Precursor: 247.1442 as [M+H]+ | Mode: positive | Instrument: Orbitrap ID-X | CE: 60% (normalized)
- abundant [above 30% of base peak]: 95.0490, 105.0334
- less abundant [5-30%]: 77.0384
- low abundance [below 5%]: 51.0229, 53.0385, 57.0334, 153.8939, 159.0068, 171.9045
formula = C14H18N2O2
smiles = CCC(=O)N1CCN(C(=O)c2ccccc2)CC1
name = Sunifiram
